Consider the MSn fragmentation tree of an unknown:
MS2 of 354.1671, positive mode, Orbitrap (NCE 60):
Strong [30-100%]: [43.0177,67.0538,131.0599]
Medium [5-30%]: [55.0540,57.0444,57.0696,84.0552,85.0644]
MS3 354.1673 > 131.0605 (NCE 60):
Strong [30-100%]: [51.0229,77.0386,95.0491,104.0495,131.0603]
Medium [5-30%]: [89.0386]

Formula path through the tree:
C17H20N7O2+ -(C9H13N5O2)-> C8H7N2+
1. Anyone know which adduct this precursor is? [M+H]+
2. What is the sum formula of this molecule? C17H19N7O2
3. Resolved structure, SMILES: c1nn(CC2CCCO2)cc1NC(=O)Cc1ccc(-n2cnnn2)cc1
